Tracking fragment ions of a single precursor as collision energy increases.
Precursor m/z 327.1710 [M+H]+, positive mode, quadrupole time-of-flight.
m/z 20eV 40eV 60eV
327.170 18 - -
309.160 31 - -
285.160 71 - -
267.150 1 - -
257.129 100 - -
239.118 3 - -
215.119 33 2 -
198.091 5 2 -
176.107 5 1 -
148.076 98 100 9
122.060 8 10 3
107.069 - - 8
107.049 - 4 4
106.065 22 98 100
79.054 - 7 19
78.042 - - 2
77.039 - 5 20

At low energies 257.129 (C15H17N2O2+) dominates the spectrum; 106.065 (C7H8N+) does so at high energies.
Fragments	309.160 C19H21N2O2+, 285.160 C17H21N2O2+, 257.129 C15H17N2O2+, 215.119 C13H15N2O+, 148.076 C9H10NO+, 122.060 C7H8NO+, 106.065 C7H8N+, 79.054 C6H7+
Formula	C19H22N2O3
Smiles	CC(=O)Nc1cccc(COc2cccc(NC(=O)C(C)C)c2)c1
